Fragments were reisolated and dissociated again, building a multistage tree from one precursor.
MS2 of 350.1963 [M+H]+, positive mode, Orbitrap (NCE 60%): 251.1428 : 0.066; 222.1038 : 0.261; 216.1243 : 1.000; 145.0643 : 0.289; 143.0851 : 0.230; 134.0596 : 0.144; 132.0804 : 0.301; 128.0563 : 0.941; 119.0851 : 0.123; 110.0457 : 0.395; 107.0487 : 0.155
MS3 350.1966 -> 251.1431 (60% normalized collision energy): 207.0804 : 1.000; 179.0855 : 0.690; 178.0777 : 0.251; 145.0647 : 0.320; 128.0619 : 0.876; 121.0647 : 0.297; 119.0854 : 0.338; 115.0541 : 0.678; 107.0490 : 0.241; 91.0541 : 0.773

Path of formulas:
C20H24N5O+ -(C2H5N5)-> C18H19O+
Based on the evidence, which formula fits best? C20H23N5O
Please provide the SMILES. C(C)c1ccc(C2CC(c3ccccc3OC)n3nc(N)nc3N2)cc1
